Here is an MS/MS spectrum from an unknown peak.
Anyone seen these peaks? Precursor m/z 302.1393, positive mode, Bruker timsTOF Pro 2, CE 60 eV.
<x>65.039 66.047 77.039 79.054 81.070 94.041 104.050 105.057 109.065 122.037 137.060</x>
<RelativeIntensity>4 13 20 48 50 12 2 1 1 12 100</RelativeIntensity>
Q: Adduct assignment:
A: [M+H]+
Q: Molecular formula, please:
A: C17H19NO4
Q: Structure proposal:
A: CCc1oc(C(=O)N(C)c2ccccc2C(=O)OC)cc1C
